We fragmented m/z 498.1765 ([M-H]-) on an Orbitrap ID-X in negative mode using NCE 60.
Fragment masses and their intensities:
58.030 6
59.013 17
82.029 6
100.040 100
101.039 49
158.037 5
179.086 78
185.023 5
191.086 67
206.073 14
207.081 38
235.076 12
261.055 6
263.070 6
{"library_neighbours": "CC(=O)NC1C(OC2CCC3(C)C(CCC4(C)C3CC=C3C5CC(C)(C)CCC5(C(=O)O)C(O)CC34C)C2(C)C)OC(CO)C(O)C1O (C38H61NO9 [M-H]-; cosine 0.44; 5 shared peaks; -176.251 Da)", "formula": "C26H29NO9", "smiles": "COCC1OC(OC2OC(=O)C(C(O)c3ccccc3)=C2c2ccccc2)C(NC(C)=O)C(O)C1O"}
